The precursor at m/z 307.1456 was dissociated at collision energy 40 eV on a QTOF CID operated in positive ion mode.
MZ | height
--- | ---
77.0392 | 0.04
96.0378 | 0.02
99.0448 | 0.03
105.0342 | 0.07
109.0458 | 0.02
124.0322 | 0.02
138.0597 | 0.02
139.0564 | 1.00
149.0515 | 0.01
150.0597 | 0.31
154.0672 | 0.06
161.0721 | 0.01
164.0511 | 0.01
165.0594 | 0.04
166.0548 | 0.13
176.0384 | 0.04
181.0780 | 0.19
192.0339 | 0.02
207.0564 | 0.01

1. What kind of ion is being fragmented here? [M+H]+
2. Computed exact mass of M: 306.1380
3. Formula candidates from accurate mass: C16H19FN2O3 (+1.2 ppm), C14H16F2N6 (-6.9 ppm), C14H18F4N2O (+9.1 ppm); 33 CHNOPSFCl formulas within 10 ppm
4. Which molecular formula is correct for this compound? C16H19FN2O3
5. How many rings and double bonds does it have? 8
6. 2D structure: CCOC1CC(c2nc(Cc3ccc(OC)c(F)c3)no2)C1
